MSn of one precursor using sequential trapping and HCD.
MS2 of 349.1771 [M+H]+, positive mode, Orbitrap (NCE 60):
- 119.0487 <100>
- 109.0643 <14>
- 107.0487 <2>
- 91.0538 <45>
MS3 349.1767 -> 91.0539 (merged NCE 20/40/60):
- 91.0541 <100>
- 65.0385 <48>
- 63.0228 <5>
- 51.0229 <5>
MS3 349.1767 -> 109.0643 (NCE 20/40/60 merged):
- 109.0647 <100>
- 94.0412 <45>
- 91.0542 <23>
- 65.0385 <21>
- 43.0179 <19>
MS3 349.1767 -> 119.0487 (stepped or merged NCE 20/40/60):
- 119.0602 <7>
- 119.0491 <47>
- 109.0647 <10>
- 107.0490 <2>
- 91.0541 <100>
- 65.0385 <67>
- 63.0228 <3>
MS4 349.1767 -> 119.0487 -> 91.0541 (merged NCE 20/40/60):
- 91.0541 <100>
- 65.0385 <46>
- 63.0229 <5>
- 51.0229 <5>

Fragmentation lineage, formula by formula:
C19H21N6O+ -(C12H14N6O)-> C7H7+
C19H21N6O+ -(C11H14N6)-> C8H7O+ -(CO)-> C7H7+
{"formula": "C19H20N6O", "smiles": "c1cccc(C(=O)N2CCN(c3cc(-n4cccn4)ncn3)CC2)c1C"}
